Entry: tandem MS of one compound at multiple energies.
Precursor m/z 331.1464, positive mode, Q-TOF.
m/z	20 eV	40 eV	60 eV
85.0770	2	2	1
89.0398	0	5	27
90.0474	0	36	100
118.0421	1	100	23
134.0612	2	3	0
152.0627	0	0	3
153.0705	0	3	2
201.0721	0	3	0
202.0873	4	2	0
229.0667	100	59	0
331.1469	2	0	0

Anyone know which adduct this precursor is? [M+H]+. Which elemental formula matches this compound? C18H19FN2O3. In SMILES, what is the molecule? NC(=O)CCCNC(=O)c1cccc(COc2cccc(F)c2)c1. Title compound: 4-({3-[(3-fluorophenoxy)methyl]phenyl}formamido)butanamide.
